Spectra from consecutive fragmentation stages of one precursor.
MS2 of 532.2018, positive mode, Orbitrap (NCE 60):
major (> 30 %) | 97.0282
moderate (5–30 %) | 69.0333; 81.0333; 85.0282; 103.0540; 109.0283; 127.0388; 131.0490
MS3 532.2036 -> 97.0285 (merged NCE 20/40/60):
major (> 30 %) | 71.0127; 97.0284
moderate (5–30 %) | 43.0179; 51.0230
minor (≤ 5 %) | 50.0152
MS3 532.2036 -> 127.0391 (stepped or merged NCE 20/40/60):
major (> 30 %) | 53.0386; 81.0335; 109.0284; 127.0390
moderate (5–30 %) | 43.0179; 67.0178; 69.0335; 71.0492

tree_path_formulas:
C23H34NO13+ -(C18H29NO11)-> C5H5O2+
C23H34NO13+ -(C17H27NO10)-> C6H7O3+
- Which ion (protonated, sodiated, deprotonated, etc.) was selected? [M+NH4]+
- What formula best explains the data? C23H30O13
- Which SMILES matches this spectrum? CC(=O)OCC1OC(OC2(CO)OC(CO)C(OC(=O)C=Cc3ccccc3)C2O)C(O)C(O)C1O
